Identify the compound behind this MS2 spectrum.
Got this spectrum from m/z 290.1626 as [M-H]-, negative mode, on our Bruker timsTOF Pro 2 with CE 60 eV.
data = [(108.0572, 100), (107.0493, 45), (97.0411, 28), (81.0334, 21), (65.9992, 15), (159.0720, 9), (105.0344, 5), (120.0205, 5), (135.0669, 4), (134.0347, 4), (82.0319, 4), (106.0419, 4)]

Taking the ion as [M-H]-, the neutral mass is 290.1626 + 1.0073 = 291.1699 Da.
Exam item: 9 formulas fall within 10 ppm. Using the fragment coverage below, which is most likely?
C14H21N5O2 +1.2 ppm, 95%
C11H22FN5O3 -2.7 ppm, 92%
C9H22ClN9 +4.1 ppm, 90%
C12H26N3O3P -4.5 ppm, 90%
C12H20F3N5 +9.6 ppm, 92%
Candidates C14H21N5O2 and C12H20F3N5 share identical fragment coverage; final call C14H21N5O2 (+1.2 ppm, RDBE 7).
Explaining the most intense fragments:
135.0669 C6H7N4-, loss of C8H13NO2
134.0347 C6H4N3O-, loss of C8H16N2O
108.0572 C5H6N3-, loss of C9H14N2O2
97.0411 C4H5N2O-, loss of C10H15N3O
65.9992 C3NO-, loss of C11H20N4O
Proposed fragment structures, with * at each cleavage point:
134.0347 *C(=O)C(C)Nc1cnn(*)c1
108.0572 *C(C)Nc1cnn(*)c1
97.0411 *Nc1cc(C)no1
65.9992 *c1cc(*)on1
Annotation: Cc1cc(NC(=O)C(C)Nc2cnn(C(C)(C)C)c2)on1, C14H21N5O2
